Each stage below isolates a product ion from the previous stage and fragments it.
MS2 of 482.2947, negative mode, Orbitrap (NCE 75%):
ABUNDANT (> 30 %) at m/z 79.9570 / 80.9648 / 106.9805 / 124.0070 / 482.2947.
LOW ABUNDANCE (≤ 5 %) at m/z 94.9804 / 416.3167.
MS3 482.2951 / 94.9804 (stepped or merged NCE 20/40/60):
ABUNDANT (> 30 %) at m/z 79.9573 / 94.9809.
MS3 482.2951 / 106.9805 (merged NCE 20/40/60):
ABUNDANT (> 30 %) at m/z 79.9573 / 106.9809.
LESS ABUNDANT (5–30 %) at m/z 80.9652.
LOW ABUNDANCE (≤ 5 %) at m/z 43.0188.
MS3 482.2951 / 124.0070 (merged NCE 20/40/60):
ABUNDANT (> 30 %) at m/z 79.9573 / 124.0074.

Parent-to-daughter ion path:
C26H44NO5S-, minus C25H41NO2 gives CH3O3S-
C26H44NO5S-, minus C24H41NO2 gives C2H3O3S-
C26H44NO5S-, minus C24H38O2 gives C2H6NO3S-
Q: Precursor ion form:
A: [M-H]-
Q: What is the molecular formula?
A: C26H45NO5S
Q: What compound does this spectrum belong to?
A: Taurolithocholic acid
Q: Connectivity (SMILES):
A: C1CC2(C)C(CCC3C2CCC2(C)C(C(C)CCC(=O)NCCS(=O)(=O)O)CCC32)CC1O
Q: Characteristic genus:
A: Homo
